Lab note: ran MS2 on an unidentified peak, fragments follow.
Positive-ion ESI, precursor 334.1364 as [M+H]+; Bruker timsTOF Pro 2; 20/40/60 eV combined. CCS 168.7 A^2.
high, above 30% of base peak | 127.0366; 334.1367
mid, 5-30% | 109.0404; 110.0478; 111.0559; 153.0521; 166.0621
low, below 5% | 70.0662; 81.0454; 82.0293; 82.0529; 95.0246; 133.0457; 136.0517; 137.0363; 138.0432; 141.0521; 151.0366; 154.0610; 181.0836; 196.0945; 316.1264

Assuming [M+H]+, subtracting the adduct gives 334.1364 - 1.0073 = 333.1291 Da for the neutral.
53 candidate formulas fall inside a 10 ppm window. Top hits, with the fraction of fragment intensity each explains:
C17H17F2N3O2 +0.7 ppm, 100%
C12H15N9O3 -2.0 ppm, 100%
C14H18F3N3O3 -2.7 ppm, 100%
Both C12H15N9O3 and C17H17F2N3O2 rationalize the MS/MS pattern to the same extent, and the correct formula is C17H17F2N3O2 (+0.7 ppm, RDBE 10).
Top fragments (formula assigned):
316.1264 C17H16F2N3O+, loss of water (H2O)
196.0945 C11H12F2N+, loss of C6H6N2O2
166.0621 C7H8N3O2+, loss of C10H10F2
154.0610 C6H8N3O2+, loss of C11H10F2
153.0521 C9H7F2+, loss of C8H11N3O2
127.0366 C7H5F2+, loss of C10H13N3O2
110.0478 C5H6N2O+, loss of C12H12F2NO
Fragments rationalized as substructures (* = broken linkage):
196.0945 *N1CCCC1Cc1cc(F)ccc1F
166.0621 *CN(*)C(=O)c1ccnc(OC)n1
154.0610 *N(*)C(=O)c1ccnc(OC)n1
153.0521 *CC(*)Cc1cc(F)ccc1F
Identified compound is 4-{2-[(2,5-difluorophenyl)methyl]pyrrolidine-1-carbonyl}-2-methoxypyrimidine; C17H17F2N3O2; COc1nccc(C(=O)N2CCCC2Cc2cc(F)ccc2F)n1
Stereo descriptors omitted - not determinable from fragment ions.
